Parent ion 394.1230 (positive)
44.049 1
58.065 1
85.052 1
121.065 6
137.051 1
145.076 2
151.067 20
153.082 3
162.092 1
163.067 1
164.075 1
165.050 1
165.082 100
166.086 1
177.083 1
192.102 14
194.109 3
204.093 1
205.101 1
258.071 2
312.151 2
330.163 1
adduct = [M+H]+
formula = C18H20FN3O4S
smiles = Cc1cccc(OCC(=O)NCCN2c3cc(F)ccc3N(C)S2(=O)=O)c1
instrument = Orbitrap ID-X
collision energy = NCE 30%
